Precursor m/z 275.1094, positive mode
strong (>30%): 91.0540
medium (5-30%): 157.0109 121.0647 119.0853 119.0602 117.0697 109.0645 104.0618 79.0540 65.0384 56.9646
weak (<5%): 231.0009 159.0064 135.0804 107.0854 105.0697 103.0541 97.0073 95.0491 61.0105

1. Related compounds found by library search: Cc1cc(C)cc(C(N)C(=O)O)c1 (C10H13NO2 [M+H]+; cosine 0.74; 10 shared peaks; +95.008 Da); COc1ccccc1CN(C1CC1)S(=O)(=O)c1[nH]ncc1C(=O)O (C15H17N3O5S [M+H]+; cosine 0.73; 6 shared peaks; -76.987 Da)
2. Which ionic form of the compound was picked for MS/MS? [M+H]+
3. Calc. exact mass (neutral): 274.1028
4. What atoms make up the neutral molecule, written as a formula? C16H18O2S
5. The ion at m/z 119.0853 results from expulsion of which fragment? C7H8O2S
6. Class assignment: Toluenes
7. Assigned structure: Cc1ccc(S(=O)(=O)c2c(C)cc(C)cc2C)cc1
8. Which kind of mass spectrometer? Orbitrap ID-X
9. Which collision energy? NCE 60
